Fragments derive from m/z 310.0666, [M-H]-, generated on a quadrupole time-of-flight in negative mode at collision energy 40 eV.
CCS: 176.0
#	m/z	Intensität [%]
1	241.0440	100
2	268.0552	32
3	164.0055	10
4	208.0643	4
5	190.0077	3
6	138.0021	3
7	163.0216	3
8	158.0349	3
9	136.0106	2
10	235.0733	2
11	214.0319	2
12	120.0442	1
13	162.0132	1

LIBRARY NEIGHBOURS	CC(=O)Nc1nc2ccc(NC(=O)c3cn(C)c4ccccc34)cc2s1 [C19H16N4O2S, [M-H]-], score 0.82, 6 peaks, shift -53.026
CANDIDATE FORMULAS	C10H19Cl2N5S (+0.2 ppm), C16H10F5N (+1.7 ppm), C16H13N3O2S (+3.3 ppm), C11H14ClN7S (+6.1 ppm), C10H13ClF3N5O (-7.1 ppm); 60 CHNOPSFCl formulas within 10 ppm
FORMULA	C16H13N3O2S
SMILES	CC(=O)Nc1nc2ccc(NC(=O)c3ccccc3)cc2s1
